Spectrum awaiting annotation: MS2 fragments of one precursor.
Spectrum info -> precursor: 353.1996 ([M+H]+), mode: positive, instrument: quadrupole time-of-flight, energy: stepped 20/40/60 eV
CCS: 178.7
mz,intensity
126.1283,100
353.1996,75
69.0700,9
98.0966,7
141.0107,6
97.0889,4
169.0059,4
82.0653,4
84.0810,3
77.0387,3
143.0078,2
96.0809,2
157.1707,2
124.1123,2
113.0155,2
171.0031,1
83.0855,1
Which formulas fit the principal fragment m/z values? 126.1283 C8H16N+, 98.0966 C6H12N+, 69.0700 C5H9+. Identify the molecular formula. C19H29ClN2O2. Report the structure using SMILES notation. CCOc1c(Cl)cccc1CC(=O)N(C)C1CCN(CC)CC1C.
